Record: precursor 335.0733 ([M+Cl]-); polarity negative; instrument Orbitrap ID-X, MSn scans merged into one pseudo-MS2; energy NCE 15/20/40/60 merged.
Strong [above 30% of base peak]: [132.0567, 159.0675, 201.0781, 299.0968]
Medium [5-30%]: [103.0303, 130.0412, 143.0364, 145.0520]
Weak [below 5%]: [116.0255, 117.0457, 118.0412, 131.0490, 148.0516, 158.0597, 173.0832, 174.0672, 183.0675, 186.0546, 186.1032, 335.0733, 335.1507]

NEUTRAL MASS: 300.1045
FORMULA: C15H16N4OS
FRAGMENTS: 299.0968 C15H15N4OS-, 201.0781 C10H9N4O-, 159.0675 C8H7N4-
NEUTRAL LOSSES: ClH (hydrogen chloride) to 299.0968
SMILES: c1sccc1CC(C)(O)CNc1ncnc2cnccc12
